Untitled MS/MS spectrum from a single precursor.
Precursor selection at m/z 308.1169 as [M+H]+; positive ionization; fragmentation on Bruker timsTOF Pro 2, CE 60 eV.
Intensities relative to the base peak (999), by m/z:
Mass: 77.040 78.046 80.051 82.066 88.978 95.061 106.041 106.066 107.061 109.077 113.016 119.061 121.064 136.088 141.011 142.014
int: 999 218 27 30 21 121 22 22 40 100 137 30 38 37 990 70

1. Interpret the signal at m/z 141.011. C7H6ClO+
2. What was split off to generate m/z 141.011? C8H13N3O
3. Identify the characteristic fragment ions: 77.040 = phenyl
4. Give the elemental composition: C15H18ClN3O2
5. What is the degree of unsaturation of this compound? 8
6. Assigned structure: Cn1cc(C2OCCC2NCc2cc(O)cc(Cl)c2)cn1
